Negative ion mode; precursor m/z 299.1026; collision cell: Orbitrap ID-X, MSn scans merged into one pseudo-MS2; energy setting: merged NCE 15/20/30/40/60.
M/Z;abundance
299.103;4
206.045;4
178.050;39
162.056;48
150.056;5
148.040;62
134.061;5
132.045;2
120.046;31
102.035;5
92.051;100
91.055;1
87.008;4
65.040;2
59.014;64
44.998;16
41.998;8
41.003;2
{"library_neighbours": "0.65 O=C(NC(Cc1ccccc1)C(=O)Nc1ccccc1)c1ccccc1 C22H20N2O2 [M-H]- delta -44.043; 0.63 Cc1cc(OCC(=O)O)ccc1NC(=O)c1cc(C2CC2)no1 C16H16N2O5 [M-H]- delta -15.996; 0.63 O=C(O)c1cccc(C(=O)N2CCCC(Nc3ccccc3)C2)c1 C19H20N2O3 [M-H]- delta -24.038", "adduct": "[M-H]-", "neutral_mass": "300.1110", "candidate_formulas": "C8H20N4O6S (-1.6 ppm), C13H20ClF3O2 (-1.7 ppm), C15H19F2O2P (+2.7 ppm), C16H16N2O4 (-3.8 ppm); 20 CHNOPSFCl formulas within 5 ppm", "formula": "C16H16N2O4", "diagnostic_ions": "41.998 = cyanate", "class": "Benzenoids / Benzene and substituted derivatives", "smiles": "O=C(Nc1ccccc1)C(O)C(O)C(=O)Nc1ccccc1"}
